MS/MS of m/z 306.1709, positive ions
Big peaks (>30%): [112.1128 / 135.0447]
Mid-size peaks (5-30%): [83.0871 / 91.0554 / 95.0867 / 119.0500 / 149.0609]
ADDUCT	[M+H]+
FORMULA	C17H23NO4
FRAGMENTS	149.0609 C9H9O2+, 135.0447 C8H7O2+, 119.0500 C8H7O+, 112.1128 C7H14N+, 95.0867 C7H11+, 91.0554 C7H7+, 83.0871 C6H11+
SMILES	CC1(O)CCCN(C(=O)CCc2cccc3c2OCO3)CC1
INSTRUMENT	Bruker timsTOF Pro 2
COLLISION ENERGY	40 eV
CCS	168.8
